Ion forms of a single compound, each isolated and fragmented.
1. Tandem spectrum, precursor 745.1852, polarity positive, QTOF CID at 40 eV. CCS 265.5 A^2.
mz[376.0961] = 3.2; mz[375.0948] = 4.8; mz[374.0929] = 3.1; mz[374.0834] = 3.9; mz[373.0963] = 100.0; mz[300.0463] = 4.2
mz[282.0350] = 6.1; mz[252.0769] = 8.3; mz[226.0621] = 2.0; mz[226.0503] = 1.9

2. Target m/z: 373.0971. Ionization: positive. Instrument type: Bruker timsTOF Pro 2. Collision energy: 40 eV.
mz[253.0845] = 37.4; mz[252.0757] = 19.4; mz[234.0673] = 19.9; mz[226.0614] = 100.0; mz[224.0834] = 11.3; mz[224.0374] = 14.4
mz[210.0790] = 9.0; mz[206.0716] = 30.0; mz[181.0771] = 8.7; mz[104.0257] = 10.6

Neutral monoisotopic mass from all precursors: 372.0890 from 745.1852 as [2M+H]+, 372.0898 from 373.0971 as [M+H]+.
{"formula": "C17H16N4O4S", "fragments": "from the [M+H]+ precursor, 252.0757 C14H10N3O2+; 234.0673 C14H8N3O+; 224.0834 C13H10N3O+; 224.0374 C10H10NO3S+; 206.0716 C13H8N3+", "smiles": "c1cc2[nH]c(=O)[nH]c2cc1NC(=O)c1cccc(S(=O)(=O)NC2CC2)c1"}
